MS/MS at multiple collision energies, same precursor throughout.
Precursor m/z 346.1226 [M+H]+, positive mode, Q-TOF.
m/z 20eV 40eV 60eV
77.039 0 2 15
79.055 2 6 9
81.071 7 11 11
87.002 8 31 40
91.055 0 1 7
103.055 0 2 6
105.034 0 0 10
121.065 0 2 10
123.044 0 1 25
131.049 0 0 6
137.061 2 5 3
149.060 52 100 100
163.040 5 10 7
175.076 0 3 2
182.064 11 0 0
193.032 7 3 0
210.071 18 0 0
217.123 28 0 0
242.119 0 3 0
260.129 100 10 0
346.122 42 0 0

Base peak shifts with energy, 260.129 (C15H18NO3+) first, then 149.060 (C9H9O2+) at the top of the ramp.
Major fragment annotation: 260.129 C15H18NO3+, 217.123 C14H17O2+, 210.071 C9H12N3OS+, 149.060 C9H9O2+, 123.044 C7H7O2+, 121.065 C8H9O+, 105.034 C7H5O+, 87.002 C2H3N2S+. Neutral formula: C17H19N3O3S. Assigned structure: C1(CNC(=O)c2cnns2)(c2ccc3c(c2)OCCO3)CCCC1.
